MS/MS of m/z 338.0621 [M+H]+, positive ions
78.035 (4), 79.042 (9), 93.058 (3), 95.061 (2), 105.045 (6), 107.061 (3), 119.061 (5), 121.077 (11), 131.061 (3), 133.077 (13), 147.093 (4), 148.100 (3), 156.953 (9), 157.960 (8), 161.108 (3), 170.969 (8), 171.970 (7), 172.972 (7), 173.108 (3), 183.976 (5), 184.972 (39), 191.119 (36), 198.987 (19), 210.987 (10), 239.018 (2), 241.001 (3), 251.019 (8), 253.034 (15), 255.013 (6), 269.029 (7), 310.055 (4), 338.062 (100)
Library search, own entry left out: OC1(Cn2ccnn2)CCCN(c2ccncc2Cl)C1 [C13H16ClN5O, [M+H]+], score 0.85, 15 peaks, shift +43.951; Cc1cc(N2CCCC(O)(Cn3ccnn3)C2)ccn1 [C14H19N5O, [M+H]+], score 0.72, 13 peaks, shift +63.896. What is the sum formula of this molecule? C13H16BrN5O. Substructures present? alcohol, pyridine, piperidine, aryl bromide. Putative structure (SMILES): OC1(Cn2ccnn2)CCCN(c2ccncc2Br)C1. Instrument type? Bruker timsTOF Pro 2. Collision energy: stepped 20/40/60 eV. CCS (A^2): 162.2.
